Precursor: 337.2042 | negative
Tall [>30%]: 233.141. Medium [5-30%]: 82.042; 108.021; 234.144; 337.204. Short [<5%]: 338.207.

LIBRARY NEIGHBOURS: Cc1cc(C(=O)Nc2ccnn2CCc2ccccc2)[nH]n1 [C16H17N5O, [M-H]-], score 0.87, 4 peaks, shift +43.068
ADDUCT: [M-H]-
NEUTRAL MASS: 338.2107
FORMULA: C20H26N4O
FRAGMENTS: 233.141 C12H17N4O-, 108.021 C4H2N3O-, 82.042 C3H4N3-
SMILES: O=C(Nc1ccnn1CCc1ccccc1)C1CC1C1CCNCC1
INSTRUMENT: Bruker timsTOF Pro 2
COLLISION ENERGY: 20/40/60 eV combined
CCS: 192.6
